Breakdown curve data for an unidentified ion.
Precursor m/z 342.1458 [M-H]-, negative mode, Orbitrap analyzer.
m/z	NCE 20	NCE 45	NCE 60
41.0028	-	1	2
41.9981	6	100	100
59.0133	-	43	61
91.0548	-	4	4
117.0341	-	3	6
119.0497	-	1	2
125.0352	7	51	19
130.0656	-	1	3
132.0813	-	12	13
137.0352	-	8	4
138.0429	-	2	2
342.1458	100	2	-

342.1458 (C18H20N3O4-) rules the low-energy spectrum, and 41.9981 (CNO-) rules the high-energy one.
{"formula": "C18H21N3O4", "smiles": "Cc1[nH]c(=O)[nH]c(=O)c1CCC(=O)N1CCOCC1c1ccccc1"}
